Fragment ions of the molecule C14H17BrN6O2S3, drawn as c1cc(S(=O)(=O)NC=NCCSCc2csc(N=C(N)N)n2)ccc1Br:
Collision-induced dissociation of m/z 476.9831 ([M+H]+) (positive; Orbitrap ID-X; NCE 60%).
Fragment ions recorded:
43.029;3 44.979;4
69.044;3 70.995;11
86.006;6 88.021;5
113.017;100 138.012;74
155.039;48 218.912;2
